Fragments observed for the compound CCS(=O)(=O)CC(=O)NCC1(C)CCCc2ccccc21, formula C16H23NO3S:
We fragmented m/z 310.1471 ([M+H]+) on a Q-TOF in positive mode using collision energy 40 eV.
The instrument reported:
  117.070 100 <C9H9+>
  115.055 9 <C9H7+>
  159.117 7 <C12H15+>
  91.055 7 <C7H7+>
  131.086 3 <C10H11+>
CCS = 170.0
